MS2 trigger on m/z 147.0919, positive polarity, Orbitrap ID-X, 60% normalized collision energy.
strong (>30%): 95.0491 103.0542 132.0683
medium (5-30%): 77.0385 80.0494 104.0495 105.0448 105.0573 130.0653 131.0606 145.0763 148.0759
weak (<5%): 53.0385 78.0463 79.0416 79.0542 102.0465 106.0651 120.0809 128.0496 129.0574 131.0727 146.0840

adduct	[M+H]+
formula	C9H10N2
name	5-Amino-2-methylindole
smiles	Cc1cc2cc(N)ccc2[nH]1
